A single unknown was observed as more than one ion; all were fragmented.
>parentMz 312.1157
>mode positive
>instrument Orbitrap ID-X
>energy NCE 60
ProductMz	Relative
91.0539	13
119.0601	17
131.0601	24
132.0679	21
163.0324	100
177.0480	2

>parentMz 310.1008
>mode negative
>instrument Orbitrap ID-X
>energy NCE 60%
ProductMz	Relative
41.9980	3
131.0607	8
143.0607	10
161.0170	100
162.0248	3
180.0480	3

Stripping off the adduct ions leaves 311.1084 from 312.1157 as [M+H]+; 311.1081 from 310.1008 as [M-H]-.
What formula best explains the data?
C17H17N3OS
Major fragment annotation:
from the [M-H]- precursor, 180.0480 C9H10NOS-; 161.0170 C8H5N2S-; 131.0607 C8H7N2-
SMILES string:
O=C(CSCc1nc2ccccc2[nH]1)NCc1ccccc1
